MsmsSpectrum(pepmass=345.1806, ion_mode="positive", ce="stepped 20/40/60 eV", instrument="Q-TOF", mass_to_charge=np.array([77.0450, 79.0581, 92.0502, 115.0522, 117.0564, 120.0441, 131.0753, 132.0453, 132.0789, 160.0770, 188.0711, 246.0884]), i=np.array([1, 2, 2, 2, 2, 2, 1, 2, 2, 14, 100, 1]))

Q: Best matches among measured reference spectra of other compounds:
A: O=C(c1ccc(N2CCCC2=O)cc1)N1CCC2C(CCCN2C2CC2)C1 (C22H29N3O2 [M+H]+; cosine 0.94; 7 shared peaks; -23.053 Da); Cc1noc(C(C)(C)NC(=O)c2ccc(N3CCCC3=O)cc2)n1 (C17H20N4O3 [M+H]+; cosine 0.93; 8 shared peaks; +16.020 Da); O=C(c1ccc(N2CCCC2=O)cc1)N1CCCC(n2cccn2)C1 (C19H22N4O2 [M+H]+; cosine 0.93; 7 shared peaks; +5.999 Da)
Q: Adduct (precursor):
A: [M+H]+
Q: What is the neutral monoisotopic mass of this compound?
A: 344.1736
Q: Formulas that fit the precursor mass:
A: C19H24N2O4 (-0.8 ppm), C16H25FN2O5 (-4.1 ppm), C10H23F3N8S (+4.3 ppm), C17H23F3N2O2 (+6.3 ppm), C14H30FO6P (-8.9 ppm); 52 CHNOPSFCl formulas within 10 ppm
Q: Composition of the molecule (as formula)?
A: C19H24N2O4
Q: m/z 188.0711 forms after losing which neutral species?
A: C8H15NO2
Q: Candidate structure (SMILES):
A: O=C(COC(=O)c1ccc(N2CCCC2=O)cc1)NC1CCCCC1
